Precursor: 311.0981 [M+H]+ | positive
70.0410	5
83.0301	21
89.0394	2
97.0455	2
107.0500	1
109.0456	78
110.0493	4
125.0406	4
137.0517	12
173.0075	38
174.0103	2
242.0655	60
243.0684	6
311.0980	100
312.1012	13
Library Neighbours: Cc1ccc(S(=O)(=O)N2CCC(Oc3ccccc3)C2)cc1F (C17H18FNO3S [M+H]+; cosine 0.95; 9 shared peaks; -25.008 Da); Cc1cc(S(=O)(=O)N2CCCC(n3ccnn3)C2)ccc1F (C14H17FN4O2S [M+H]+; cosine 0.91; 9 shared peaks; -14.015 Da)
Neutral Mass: 310.0900
Formula: C13H15FN4O2S
Diagnostic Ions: 109.0456 = fluorobenzyl
Smiles: Cc1ccc(F)c(S(=O)(=O)N2CCC(n3cncn3)C2)c1
Instrument: Bruker timsTOF Pro 2
Collision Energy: stepped 20/40/60 eV
Ccs: 168.1
